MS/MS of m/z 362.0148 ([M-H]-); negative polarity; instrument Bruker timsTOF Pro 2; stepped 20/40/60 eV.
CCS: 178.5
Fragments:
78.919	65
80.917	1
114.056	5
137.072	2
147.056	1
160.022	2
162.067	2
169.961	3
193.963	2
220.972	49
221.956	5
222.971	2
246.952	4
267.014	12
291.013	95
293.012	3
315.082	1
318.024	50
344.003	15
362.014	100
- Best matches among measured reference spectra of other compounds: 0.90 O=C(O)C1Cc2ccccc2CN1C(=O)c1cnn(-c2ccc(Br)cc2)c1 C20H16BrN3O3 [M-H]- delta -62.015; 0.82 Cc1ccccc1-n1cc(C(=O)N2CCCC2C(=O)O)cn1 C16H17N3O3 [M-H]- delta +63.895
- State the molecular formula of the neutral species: C15H14BrN3O3
- Annotate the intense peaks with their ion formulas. 344.003 C15H11BrN3O2-, 318.024 C14H13BrN3O-, 291.013 C13H12BrN2O-, 246.952 C10H4BrN2O-, 220.972 C9H6BrN2-, 114.056 C5H8NO2-, 78.919 Br-
- Losses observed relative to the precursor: H2O (water) to 344.003, CO2 (carbon dioxide) to 318.024
- What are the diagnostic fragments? 78.919 = bromide
- Putative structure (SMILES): c1c(C(=O)N2CCCC2C(=O)O)cnn1-c1cccc(Br)c1
